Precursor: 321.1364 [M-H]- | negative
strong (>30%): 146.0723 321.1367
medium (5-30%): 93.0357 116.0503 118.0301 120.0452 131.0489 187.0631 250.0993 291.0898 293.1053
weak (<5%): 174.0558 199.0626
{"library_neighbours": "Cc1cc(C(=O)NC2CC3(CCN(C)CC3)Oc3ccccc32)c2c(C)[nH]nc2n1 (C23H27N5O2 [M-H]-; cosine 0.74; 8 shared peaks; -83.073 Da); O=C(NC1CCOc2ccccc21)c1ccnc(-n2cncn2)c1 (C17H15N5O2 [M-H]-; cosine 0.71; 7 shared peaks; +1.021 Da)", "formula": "C18H18N4O2", "neutral_losses": "C2H4 (ethylene) to 293.1053", "rdbe": "12", "groups": "amide, benzene ring, pyrazole, pyrimidine", "smiles": "Cc1cc2ncc(C(=O)NC3CCOc4ccccc43)c(C)n2n1", "name": "N-(3,4-dihydro-2H-1-benzopyran-4-yl)-2,7-dimethylpyrazolo[1,5-a]pyrimidine-6-carboxamide", "instrument": "Bruker timsTOF Pro 2", "collision_energy": "20/40/60 eV combined"}
